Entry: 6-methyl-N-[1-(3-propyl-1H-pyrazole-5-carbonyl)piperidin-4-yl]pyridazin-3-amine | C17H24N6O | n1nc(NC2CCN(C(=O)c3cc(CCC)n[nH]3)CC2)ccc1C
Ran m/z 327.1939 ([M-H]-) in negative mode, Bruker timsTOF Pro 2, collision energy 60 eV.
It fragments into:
#1 108.0572 [100.0] C5H6N3-
#2 134.0737 [43.1] C7H8N3-
#3 107.0613 [6.8] C6H7N2-
#4 109.0780 [4.8] C6H9N2-
#5 132.0560 [4.5] C7H6N3-
#6 65.0165 [2.3]
#7 81.0457 [2.2] C4H5N2-
#8 164.0842 [2.2] C8H10N3O-
#9 107.0658 [2.2]
#10 106.0423 [2.0] C5H4N3-
CCS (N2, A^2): 186.4
